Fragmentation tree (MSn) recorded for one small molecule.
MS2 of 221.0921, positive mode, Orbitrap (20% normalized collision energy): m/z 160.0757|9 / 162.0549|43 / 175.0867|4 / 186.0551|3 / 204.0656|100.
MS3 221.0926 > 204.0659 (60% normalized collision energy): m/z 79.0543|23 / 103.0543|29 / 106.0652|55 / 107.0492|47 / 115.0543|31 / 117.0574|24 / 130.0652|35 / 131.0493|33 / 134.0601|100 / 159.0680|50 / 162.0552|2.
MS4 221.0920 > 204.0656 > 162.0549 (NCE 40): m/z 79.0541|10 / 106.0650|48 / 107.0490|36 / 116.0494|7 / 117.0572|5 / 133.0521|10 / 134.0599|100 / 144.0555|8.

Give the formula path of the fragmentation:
C11H13N2O3+ -(H3N)-> C11H10NO3+ -(C2H2O)-> C9H8NO2+
adduct	[M+H]+
formula	C11H12N2O3
np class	Amino acids and Peptides / Small peptides / Aminoacids
name	5-hydroxy-L-tryptophan
smiles	NC(Cc1c[nH]c2ccc(O)cc12)C(=O)O
